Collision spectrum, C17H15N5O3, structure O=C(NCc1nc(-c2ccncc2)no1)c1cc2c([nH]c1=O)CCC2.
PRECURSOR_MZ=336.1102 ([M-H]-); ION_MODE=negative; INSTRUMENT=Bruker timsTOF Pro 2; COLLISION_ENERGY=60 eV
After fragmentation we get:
**LARGE (>30%)** 132.046 [C8H6NO-], 134.061 [C8H8NO-], 159.057 [C9H7N2O-]
**MEDIUM (5-30%)** 118.040 [C6H4N3-], 157.055
CCS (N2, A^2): 188.8
